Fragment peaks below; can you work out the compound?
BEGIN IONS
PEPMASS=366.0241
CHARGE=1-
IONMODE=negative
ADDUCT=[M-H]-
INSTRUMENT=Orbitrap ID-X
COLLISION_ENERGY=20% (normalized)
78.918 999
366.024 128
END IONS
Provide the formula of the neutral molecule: C18H14BrN3O. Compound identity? N-[(2-BROMOPHENYL)METHYL]-[2,3'-BIPYRIDINE]-5-CARBOXAMIDE. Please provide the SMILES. O=C(NCc1ccccc1Br)c1ccc(-c2cccnc2)nc1.
